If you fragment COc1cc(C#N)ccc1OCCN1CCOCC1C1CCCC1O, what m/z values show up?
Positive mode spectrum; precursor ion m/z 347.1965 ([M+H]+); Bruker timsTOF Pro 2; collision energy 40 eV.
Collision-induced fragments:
261.124 100 C14H17N2O3+
112.077 35 C6H10NO+
219.114 28 C12H15N2O2+
85.054 17 C4H7NO+
148.040 14 C8H6NO2+
86.061 10 C4H8NO+
329.187 10 C19H25N2O3+
CCS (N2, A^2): 185.9
